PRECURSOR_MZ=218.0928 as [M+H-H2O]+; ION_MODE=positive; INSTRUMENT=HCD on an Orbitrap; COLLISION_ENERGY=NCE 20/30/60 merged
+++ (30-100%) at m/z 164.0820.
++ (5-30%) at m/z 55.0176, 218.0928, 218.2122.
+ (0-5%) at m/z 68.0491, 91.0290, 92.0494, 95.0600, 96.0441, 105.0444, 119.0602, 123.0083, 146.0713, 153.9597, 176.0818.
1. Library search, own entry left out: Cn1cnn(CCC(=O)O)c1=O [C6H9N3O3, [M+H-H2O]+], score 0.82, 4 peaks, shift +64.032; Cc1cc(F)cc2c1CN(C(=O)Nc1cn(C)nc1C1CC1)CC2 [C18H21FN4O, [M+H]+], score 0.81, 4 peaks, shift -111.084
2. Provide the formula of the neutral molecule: C11H13N3O3
3. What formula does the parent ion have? C11H12N3O2+
4. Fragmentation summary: 164.0820 C8H10N3O+, 146.0713 C8H8N3+, 55.0176 C3H3O+
5. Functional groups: carboxylic acid; pyridine; pyrazole
6. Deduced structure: Cc1cc(=O)n(CCC(=O)O)c2nn(C)cc12
